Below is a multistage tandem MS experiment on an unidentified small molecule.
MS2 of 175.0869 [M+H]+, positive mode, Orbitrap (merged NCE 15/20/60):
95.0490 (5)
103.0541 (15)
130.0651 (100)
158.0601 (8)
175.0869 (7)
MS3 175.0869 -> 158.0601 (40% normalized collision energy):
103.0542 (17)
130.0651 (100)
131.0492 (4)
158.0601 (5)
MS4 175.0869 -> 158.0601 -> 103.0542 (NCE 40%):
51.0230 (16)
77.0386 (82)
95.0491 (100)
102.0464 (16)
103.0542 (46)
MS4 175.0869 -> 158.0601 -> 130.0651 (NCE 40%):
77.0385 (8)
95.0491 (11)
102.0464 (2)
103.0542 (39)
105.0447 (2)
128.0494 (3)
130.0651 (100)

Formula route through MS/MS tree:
C10H11N2O+ -(H3N)-> C10H8NO+ -(C2HNO)-> C8H7+
C10H11N2O+ -(H3N)-> C10H8NO+ -(CO)-> C9H8N+
Q: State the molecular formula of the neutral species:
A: C10H10N2O
Q: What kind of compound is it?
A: Indoles
Q: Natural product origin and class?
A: Alkaloids > Tryptophan alkaloids
Q: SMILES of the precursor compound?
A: c12ccccc1[nH]cc2CC(N)=O
Q: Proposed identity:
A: indole-3-acetamide
Q: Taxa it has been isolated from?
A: Pseudomonas savastanoi, Arabidopsis thaliana
